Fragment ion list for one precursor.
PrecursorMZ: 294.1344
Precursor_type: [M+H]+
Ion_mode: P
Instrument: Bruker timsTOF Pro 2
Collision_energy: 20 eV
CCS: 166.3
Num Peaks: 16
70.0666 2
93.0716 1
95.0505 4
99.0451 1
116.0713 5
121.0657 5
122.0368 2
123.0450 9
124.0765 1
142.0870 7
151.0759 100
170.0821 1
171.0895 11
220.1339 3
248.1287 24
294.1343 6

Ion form [M+H]+; neutral M computed as 294.1344 - 1.0073 = 293.1271.
Formula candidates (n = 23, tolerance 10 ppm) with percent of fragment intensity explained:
C8H19N7O3S +0.4 ppm, 100%
C15H19NO5 +2.7 ppm, 100%
C13H16FN5O2 -5.7 ppm, 100%
C9H20N5O4P +6.3 ppm, 100%
Rather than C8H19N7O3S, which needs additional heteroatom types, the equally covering C15H19NO5 is selected (+2.7 ppm, RDBE 7).
Can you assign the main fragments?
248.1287 C14H18NO3+, loss of formic acid (or H2O + CO) (CH2O2)
171.0895 C8H13NO3+, loss of C7H7O2
151.0759 C9H11O2+, loss of C6H9NO3
142.0870 C7H12NO2+, loss of C8H8O3
123.0450 C7H7O2+, loss of C8H13NO3
121.0657 C8H9O+, loss of C7H11NO4
116.0713 C5H10NO2+, loss of C10H10O3
95.0505 C6H7O+, loss of C9H13NO4
Suggested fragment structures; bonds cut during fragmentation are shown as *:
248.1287 *C(NC(=O)C(C)Oc1ccccc1OC)C1CC1
171.0895 *C(C)C(=O)NC(C(=O)O)C1CC1
151.0759 *C(C)Oc1ccccc1OC
142.0870 *OC(C)C(=O)NC(*)C1CC1
Candidate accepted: COc1ccccc1OC(C)C(=O)NC(C(=O)O)C1CC1, C15H19NO5.
